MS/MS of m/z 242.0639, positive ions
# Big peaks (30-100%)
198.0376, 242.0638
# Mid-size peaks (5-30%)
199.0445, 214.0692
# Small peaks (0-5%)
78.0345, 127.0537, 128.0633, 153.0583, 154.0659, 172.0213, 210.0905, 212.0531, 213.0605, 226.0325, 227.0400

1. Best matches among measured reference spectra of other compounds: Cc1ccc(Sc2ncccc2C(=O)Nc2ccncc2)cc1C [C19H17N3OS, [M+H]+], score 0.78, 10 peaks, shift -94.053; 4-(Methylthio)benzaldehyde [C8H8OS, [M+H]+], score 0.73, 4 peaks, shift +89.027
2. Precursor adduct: [M+H-NH3]+
3. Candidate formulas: C9H17F2O4P (-0.3 ppm), C14H14N2OS (+1.9 ppm), C13H19ClOS (-5.2 ppm), C8H17Cl2FN4 (+6.8 ppm), C6H13ClF2N6O (+9.4 ppm); 27 CHNOPSFCl formulas within 10 ppm
4. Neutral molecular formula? C14H14N2OS
5. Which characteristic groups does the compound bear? amide, benzene ring, pyridine
6. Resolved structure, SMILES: O=C(N)c1cccnc1Sc1ccc(C)c(C)c1
7. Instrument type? Bruker timsTOF Pro 2
8. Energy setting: stepped 20/40/60 eV
9. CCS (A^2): 146.9
